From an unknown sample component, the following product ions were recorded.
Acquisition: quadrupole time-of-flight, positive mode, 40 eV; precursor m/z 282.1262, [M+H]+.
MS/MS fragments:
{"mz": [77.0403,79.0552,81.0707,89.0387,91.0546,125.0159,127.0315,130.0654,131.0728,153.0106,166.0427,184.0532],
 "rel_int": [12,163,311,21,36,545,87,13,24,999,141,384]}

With [M+H]+ as the ion type, we get M = 282.1262 - 1.0073 = 281.1189.
24 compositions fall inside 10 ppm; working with C15H20ClNO2 (+2.4 ppm; RDBE 6).
Proposed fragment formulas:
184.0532 C9H11ClNO+, loss of C6H10O
166.0427 C9H9ClN+, loss of C6H12O2
153.0106 C8H6ClO+, loss of C7H15NO
127.0315 C7H8Cl+, loss of C8H13NO2
125.0159 C7H6Cl+, loss of C8H15NO2; chlorobenzyl
81.0707 C6H9+, loss of C9H12ClNO2
79.0552 C6H7+, loss of C9H14ClNO2
Bond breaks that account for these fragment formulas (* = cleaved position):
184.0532 *N(C)C(=O)c1cccc(Cl)c1C
153.0106 *C(=O)c1cccc(Cl)c1C
127.0315 *c1cccc(Cl)c1C
125.0159 *c1cccc(Cl)c1C
Pretty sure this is C1CC(N(C)C(=O)c2cccc(Cl)c2C)CCC1O - formula checks out as C15H20ClNO2.
